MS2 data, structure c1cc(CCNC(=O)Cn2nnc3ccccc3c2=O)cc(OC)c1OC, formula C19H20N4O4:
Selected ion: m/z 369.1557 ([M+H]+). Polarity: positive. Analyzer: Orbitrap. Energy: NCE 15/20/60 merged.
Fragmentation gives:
major (30-100%): m/z 165.091 [C10H13O2+]
moderate (5-30%): m/z 341.149, 309.124, 267.102, 252.102, 223.076, 194.118 [C11H16NO2+], 150.068 [C9H10O2+], 135.044 [C8H7O2+], 134.072 [C9H10O+], 133.065 [C9H9O+], 132.044, 121.065 [C8H9O+], 120.044, 105.070 [C8H9+], 105.033 [C7H5O+], 103.054 [C8H7+], 79.054 [C6H7+]
minor (0-5%): m/z 147.068 [C9H9NO+], 95.049 [C6H7O+]
